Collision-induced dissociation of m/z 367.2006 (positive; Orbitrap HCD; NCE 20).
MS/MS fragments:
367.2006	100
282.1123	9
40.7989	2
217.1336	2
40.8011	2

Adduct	[M+H]+
Neutral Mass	366.1943
Formula	C22H26N2O3
Fragments	282.1123 C17H16NO3+
Name	2-(3-ethylphenoxy)-N-[3-(1-piperidinylcarbonyl)phenyl]acetamide
Smiles	CCc1cccc(OCC(=O)Nc2cccc(C(=O)N3CCCCC3)c2)c1
